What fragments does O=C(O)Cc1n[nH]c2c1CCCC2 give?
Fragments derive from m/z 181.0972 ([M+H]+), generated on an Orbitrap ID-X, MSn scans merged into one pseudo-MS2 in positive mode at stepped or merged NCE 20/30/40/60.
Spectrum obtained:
+++ [> 30 %]: m/z 107.060 [C6H7N2+] 135.092 [C8H11N2+]
++ [5–30 %]: m/z 51.023 53.039 [C4H5+] 67.054 81.070 91.054 181.097 [C9H13N2O2+]
